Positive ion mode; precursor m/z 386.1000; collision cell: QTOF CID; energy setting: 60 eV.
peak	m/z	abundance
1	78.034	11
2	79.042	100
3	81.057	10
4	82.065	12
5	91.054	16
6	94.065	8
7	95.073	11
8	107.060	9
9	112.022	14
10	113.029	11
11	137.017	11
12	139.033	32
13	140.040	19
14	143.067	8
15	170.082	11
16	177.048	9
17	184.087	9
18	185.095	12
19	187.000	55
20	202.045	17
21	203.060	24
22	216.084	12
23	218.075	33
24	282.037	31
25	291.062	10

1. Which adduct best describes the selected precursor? [M+H]+
2. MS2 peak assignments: 187.000 C6H7N2OS2+, 139.033 C6H7N2S+, 79.042 C5H5N+
3. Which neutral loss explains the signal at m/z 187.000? C13H13NO
4. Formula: C19H19N3O2S2
5. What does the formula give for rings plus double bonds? 12
6. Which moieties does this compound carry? aniline nitrogen; sulfonamide; benzene ring; pyridine; thiazole
7. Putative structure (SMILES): CN(c1nc2c(s1)CC(c1ccccc1)CC2)S(=O)(=O)c1cccnc1
